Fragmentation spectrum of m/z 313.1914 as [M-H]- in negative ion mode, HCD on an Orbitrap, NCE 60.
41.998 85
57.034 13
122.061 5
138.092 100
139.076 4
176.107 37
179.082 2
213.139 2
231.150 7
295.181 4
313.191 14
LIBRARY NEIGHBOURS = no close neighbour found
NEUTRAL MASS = 314.1994
CANDIDATE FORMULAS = C16H30ClF3 (-0.4 ppm), C19H26N2O2 (-2.4 ppm), C12H23FN8O (+2.5 ppm); 9 CHNOPSFCl formulas within 5 ppm
FORMULA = C19H26N2O2
FRAGMENTS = 176.107 C11H14NO-, 138.092 C8H12NO-, 41.998 CNO-
SMILES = O=C1C=C(NNC(=O)c2ccc(C(C)(C)C)cc2)CC(C)(C)C1
